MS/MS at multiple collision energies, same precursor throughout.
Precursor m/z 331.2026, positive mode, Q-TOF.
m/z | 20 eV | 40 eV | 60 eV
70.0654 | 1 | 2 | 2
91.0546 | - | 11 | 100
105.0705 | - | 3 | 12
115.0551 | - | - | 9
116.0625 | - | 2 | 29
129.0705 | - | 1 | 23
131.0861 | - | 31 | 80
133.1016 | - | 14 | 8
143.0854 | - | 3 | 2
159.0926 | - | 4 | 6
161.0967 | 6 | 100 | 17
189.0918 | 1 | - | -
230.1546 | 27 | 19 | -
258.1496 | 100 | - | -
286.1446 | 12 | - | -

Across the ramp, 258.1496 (C16H20NO2+) is the base peak at the low end and 91.0546 (C7H7+) at the high end.
- State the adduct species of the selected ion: [M+H]+
- Assign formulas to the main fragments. 286.1446 C17H20NO3+; 258.1496 C16H20NO2+; 230.1546 C15H20NO+; 161.0967 C11H13O+; 133.1016 C10H13+; 131.0861 C10H11+; 129.0705 C10H9+; 116.0625 C9H8+
- Formula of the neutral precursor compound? C19H26N2O3
- Best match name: N,N-dimethyl-1-[2-(5,6,7,8-tetrahydronaphthalen-2-yloxy)acetyl]pyrrolidine-2-carboxamide
- Annotated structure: c1cc2c(cc1OCC(=O)N1CCCC1C(=O)N(C)C)CCCC2
